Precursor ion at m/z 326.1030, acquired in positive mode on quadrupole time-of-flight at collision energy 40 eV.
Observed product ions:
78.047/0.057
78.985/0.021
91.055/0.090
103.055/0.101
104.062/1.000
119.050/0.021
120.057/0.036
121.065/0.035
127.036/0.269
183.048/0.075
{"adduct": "[M+H]+", "formula": "C16H17F2NO2S", "groups": "sulfone, secondary amine, benzene ring, aryl fluoride", "smiles": "O=S(C)(=O)CC(NCc1ccc(F)c(F)c1)c1ccccc1", "name": "[(3,4-difluorophenyl)methyl](2-methanesulfonyl-1-phenylethyl)amine"}
